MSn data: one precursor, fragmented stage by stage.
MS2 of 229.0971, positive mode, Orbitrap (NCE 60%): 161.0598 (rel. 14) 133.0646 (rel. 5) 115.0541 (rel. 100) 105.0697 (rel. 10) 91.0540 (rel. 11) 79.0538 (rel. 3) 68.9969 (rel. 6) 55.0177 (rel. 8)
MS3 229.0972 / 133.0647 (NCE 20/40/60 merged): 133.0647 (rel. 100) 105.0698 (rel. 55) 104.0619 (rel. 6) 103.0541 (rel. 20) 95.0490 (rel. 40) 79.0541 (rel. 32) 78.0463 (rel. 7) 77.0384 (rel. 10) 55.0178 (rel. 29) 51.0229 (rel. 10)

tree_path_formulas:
C13H13N2O2+, minus C4H4N2O gives C9H9O+
- In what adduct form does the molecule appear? [M+H]+
- Molecular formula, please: C13H12N2O2
- What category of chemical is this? Cinnamic acids
- Elucidated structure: O=C(O)C=Cc1ccc(Cn2ccnc2)cc1
- Chemical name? ozagrel
